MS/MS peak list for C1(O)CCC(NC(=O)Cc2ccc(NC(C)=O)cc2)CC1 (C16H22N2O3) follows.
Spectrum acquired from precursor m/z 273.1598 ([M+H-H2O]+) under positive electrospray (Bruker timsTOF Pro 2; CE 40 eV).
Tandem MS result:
**> 30 %** 106.0658
**5–30 %** 79.0547 / 81.0701 / 98.0966 / 134.0609 / 148.0767 / 176.0712
**≤ 5 %** 77.0381 / 107.0496
